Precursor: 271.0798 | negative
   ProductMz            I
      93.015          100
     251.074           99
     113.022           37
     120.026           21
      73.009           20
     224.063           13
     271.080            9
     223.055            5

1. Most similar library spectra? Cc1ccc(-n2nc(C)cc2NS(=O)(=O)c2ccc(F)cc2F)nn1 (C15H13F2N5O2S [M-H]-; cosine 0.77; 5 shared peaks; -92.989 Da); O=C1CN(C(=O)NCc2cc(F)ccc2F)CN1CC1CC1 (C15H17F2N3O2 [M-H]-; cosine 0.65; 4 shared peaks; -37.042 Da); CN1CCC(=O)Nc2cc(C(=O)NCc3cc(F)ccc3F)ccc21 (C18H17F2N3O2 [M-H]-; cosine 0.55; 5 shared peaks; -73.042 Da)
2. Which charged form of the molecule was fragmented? [M-H]-
3. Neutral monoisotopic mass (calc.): 272.0874
4. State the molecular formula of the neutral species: C14H10F2N4
5. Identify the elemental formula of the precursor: C14H9F2N4-
6. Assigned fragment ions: 251.074 C14H8FN4-, 120.026 C7H3FN-, 113.022 C6H3F2-, 93.015 C6H2F-, 73.009 C6H-
7. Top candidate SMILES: Fc1ccc(CNc2ccc3nccnc3n2)c(F)c1
8. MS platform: Bruker timsTOF Pro 2
9. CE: stepped 20/40/60 eV
10. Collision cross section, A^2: 159.2
